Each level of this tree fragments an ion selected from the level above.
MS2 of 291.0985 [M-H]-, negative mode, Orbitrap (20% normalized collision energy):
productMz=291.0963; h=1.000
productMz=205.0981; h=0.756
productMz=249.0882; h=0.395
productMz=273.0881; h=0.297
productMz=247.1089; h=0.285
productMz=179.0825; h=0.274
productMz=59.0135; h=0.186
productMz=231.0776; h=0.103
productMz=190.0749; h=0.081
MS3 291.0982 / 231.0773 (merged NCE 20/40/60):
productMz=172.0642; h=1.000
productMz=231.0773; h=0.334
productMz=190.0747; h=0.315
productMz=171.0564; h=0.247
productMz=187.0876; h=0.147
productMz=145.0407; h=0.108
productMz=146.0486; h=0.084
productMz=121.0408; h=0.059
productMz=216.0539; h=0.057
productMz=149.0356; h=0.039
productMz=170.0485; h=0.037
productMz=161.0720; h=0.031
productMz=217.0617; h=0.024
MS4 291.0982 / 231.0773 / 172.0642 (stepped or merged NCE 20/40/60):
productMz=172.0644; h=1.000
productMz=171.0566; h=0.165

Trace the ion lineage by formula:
C14H15N2O5-, minus C2H4O2 gives C12H11N2O3-, minus C2H3O2 gives C10H8N2O-
{"formula": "C14H16N2O5", "smiles": "COc1ccc(NC(C)=O)c(NC(=O)C2CC2C(=O)O)c1"}
